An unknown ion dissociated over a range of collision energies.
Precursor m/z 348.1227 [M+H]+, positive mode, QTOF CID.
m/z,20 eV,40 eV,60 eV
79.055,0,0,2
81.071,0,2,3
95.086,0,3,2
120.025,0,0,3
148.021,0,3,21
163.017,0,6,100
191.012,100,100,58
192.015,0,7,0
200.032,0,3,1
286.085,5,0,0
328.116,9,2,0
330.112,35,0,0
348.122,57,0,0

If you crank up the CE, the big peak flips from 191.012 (C8H3F4O+) to 163.017 (C7H3F4+).
FRAGMENTS	330.112 C16H16F4NO2+, 191.012 C8H3F4O+, 163.017 C7H3F4+
FORMULA	C16H17F4NO3
NAME	2-{1-[4-fluoro-2-(trifluoromethyl)benzoyl]azepan-4-yl}acetic acid
SMILES	O=C(O)CC1CCCN(C(=O)c2ccc(F)cc2C(F)(F)F)CC1
